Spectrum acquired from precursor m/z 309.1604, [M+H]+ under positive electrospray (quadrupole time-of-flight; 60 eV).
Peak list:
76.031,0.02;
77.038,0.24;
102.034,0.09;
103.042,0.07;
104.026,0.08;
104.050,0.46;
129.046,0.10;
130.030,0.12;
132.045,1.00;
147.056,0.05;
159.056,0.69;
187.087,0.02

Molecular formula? C19H20N2O2
Can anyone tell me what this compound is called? 2-[3-(2,5-dimethylphenoxy)propyl]-1,2-dihydrophthalazin-1-one
Canonical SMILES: Cc1ccc(C)c(OCCCn2ncc3ccccc3c2=O)c1
